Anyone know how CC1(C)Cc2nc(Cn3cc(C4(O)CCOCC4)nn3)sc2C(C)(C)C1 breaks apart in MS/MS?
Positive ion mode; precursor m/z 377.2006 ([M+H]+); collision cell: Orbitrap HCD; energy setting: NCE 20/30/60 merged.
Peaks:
up to 5% | 190.123, 193.092 [C11H15NS+]
5 to 30% | 85.010, 126.037 [C6H8NS+], 152.053 [C8H10NS+], 153.060 [C8H11NS+], 331.183
over 30% | 208.115 [C12H18NS+]
